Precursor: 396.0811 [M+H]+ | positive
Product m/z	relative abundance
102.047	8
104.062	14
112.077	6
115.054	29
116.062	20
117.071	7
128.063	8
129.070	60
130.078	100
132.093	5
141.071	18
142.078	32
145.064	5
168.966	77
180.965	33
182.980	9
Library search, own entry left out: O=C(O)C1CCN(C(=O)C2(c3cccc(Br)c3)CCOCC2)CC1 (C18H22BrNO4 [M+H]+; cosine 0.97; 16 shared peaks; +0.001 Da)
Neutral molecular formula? C18H22BrNO4
Parent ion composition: C18H23BrNO4+
Structure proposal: CC1(C(=O)O)CCN(C(=O)C2(c3cccc(Br)c3)CCOCC2)C1
Instrument: Bruker timsTOF Pro 2
Which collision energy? 60 eV
Collision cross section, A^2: 178.2
